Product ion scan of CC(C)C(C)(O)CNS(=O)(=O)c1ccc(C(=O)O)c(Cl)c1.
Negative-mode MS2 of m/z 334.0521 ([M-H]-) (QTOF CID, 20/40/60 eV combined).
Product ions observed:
# High, above 30% of base peak
290.0623, 189.9731, 254.0851
# Mid, 5-30%
153.9971, 174.9625, 111.0001
# Low, below 5%
138.9853, 77.9642, 126.0102
CCS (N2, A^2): 177.1
